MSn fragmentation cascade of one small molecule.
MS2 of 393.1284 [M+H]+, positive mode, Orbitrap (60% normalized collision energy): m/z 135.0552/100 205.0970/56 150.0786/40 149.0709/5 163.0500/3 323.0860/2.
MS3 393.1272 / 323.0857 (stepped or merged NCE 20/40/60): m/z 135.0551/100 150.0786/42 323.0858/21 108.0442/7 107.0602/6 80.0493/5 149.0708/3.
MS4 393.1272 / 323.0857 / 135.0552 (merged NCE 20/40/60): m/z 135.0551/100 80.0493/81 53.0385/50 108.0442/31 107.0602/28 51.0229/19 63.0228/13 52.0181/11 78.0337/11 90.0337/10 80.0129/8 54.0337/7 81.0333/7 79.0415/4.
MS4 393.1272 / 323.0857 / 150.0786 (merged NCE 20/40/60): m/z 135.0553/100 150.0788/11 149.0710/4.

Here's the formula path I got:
C19H22FN2O4S+, minus C4H6O gives C15H16FN2O3S+, minus C8H9FO2S gives C7H7N2O+
C19H22FN2O4S+, minus C4H6O gives C15H16FN2O3S+, minus C7H6FO2S gives C8H10N2O+
Question: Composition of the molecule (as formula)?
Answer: C19H21FN2O4S
Question: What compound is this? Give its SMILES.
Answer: Cc1cc(F)ccc1S(=O)(=O)Nc1ccc2c(c1)N(C)C(=O)C(C)(C)CO2
